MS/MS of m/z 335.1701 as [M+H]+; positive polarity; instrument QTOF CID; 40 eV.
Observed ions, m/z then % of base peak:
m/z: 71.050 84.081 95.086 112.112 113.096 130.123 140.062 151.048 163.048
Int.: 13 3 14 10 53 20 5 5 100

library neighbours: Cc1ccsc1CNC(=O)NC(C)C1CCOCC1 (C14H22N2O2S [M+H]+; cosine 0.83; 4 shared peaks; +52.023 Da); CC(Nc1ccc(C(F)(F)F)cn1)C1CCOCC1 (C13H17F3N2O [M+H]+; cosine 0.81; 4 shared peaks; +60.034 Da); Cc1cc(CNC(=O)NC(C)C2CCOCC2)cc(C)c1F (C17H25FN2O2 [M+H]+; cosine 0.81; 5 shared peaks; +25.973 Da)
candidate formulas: C13H26ClF3N2O2 (-2.0 ppm), C14H21F3N4O2 (+3.5 ppm), C17H18N8 (-7.8 ppm), C19H21F3N2 (-8.6 ppm); 35 CHNOPSFCl formulas within 10 ppm
formula: C14H21F3N4O2
precursor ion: C14H22F3N4O2+
groups: urea; pyrazole; trifluoromethyl
smiles: CCC(NC(=O)NCc1cn(C)nc1C(F)(F)F)C1CCCO1
name: 3-{[1-methyl-3-(trifluoromethyl)-1H-pyrazol-4-yl]methyl}-1-[1-(oxolan-2-yl)propyl]urea
